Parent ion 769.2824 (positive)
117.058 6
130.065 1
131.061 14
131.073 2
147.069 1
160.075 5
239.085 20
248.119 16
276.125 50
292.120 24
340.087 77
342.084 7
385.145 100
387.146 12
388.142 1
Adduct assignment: [2M+H]+
Q: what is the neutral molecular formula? C18H20N6O2S
Resolved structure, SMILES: CN(C)S(=O)(=O)c1ccc2c(c1)CCN2Cc1nnnn1-c1ccccc1
Instrument: Bruker timsTOF Pro 2
Which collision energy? 20/40/60 eV combined
CCS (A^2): 263.3
